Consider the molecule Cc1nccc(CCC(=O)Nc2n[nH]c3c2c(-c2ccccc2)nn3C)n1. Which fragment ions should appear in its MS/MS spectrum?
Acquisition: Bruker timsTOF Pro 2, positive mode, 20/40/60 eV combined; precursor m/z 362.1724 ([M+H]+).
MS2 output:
121.076 508 C7H9N2+
149.071 999 C8H9N2O+
166.098 154 C8H12N3O+
170.072 137
197.083 144 C11H9N4+
362.173 118 C19H20N7O+
Collision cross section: 175.0
